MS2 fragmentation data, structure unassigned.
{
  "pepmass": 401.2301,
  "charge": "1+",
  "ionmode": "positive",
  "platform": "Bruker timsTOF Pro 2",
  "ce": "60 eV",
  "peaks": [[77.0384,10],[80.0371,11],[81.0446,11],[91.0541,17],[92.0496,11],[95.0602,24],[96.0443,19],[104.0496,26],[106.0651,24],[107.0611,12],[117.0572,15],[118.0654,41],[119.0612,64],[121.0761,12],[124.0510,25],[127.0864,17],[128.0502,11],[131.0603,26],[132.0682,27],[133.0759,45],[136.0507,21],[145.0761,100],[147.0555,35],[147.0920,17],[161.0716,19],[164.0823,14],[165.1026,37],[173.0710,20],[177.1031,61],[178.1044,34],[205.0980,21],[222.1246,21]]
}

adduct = [M+H]+
formula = C20H28N6O3
smiles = COCCn1cc(C2C(CNC(=O)c3ccnnc3)CC(=O)N2C(C)(C)C)cn1
